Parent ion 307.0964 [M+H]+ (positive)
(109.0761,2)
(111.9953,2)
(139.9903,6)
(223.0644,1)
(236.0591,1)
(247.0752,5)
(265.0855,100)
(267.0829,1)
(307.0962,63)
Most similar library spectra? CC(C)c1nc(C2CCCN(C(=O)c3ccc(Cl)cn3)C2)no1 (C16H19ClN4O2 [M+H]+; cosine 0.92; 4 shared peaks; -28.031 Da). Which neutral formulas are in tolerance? C14H15ClN4O2 (+2.5 ppm), C13H20Cl2N2O2 (-3.5 ppm), C11H15FN2O7 (+9.1 ppm); 63 CHNOPSFCl formulas within 10 ppm. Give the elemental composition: C14H15ClN4O2. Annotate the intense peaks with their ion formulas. 265.0855 C12H14ClN4O+; 247.0752 C12H12ClN4+; 139.9903 C6H3ClNO+. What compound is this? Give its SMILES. Cc1nc(C2CCCN(C(=O)c3ccc(Cl)cn3)C2)no1. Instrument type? Bruker timsTOF Pro 2. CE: 20 eV. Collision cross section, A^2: 166.4.
